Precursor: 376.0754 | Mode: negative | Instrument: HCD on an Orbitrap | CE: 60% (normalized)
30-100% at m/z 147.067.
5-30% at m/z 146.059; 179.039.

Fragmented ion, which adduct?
[M+Cl]-
Chemical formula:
C15H15N7OS
Output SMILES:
Cc1cc(C)n2nc(SCC(=O)NN=Cc3cccnc3)nc2n1
